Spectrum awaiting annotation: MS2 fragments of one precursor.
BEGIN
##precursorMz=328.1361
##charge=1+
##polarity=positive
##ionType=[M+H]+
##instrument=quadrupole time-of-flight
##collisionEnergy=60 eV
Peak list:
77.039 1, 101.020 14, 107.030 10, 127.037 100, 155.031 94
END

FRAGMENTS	155.031 C8H5F2O+; 127.037 C7H5F2+
FORMULA	C16H19F2NO4
RDBE	7
NAME	3-[1-(2,5-difluoro-4-methylphenyl)-N-[(oxolan-2-yl)methyl]formamido]propanoic acid
SMILES	Cc1cc(F)c(C(=O)N(CCC(=O)O)CC2CCCO2)cc1F
